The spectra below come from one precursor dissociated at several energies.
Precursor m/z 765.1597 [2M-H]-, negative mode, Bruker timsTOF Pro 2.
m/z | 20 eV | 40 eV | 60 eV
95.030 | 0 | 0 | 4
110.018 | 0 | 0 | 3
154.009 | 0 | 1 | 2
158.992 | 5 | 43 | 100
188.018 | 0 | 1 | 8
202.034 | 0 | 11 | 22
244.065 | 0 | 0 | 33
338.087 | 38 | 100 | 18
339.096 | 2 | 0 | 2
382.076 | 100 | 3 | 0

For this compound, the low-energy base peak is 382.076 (C17H17FNO6S-) and the high-energy base peak is 158.992 (C6H4FO2S-).
{"fragments": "382.076 C17H17FNO6S-, 338.087 C16H17FNO4S-, 244.065 C10H14NO4S-, 202.034 C8H9FNO2S-, 158.992 C6H4FO2S-", "formula": "C17H18FNO6S", "smiles": "COc1cccc(CN(C)S(=O)(=O)c2ccc(F)c(C(=O)O)c2)c1OC"}
